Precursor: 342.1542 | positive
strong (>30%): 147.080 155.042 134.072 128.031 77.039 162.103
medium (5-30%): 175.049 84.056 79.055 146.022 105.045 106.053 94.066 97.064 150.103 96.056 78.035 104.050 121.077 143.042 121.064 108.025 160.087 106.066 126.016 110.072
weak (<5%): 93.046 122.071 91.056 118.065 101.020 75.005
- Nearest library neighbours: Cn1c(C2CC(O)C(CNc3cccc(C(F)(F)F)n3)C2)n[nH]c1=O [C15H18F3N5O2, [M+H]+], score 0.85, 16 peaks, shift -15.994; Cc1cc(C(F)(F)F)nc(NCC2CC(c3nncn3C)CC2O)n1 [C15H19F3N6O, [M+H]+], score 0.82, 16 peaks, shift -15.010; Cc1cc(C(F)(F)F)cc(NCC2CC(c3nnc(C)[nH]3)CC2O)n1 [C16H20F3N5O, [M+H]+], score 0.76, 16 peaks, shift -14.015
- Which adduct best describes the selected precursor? [M+H]+
- Give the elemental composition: C15H18F3N5O
- Which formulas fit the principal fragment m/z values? 175.049 C7H6F3N2+; 150.103 C8H12N3+; 146.022 C6H3F3N+; 128.031 C6H4F2N+; 122.071 C6H8N3+; 118.065 C8H8N+; 97.064 C6H9O+; 84.056 C3H6N3+
- What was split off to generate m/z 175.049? C8H13N3O
- SMILES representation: Cc1nnc(C2CC(O)C(CNc3cccc(C(F)(F)F)n3)C2)[nH]1
- MS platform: Bruker timsTOF Pro 2
- CE: 60 eV
- Collision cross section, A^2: 177.2
